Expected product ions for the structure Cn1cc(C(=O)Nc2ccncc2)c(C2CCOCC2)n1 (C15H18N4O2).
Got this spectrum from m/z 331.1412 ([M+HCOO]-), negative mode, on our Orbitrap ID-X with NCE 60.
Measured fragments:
# peak_mz,Abund
41.998,60
44.998,36
93.045,100
119.025,46
135.092,9
285.135,25
